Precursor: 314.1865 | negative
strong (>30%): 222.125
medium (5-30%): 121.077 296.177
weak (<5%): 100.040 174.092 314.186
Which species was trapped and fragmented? [M-H]-
What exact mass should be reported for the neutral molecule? 315.1947
Write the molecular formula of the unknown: C18H25N3O2
Annotated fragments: 296.177 C18H22N3O-; 222.125 C11H16N3O2-; 121.077 C7H9N2-
Losses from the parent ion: H2O (water) to 296.177; C7H8 (toluene) to 222.125
Substructures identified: amide; alcohol; benzene ring; pyrazole
Resolved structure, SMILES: Cc1n[nH]c(C)c1C(C)CC(=O)NCC(O)Cc1ccccc1
Any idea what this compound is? 3-(3,5-dimethyl-1H-pyrazol-4-yl)-N-(2-hydroxy-3-phenylpropyl)butanamide
MS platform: Bruker timsTOF Pro 2
CE: 20 eV
CCS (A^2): 175.3
